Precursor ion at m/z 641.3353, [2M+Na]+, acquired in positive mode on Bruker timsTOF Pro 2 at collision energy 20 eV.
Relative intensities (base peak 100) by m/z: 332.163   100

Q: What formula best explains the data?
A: C20H23NO2
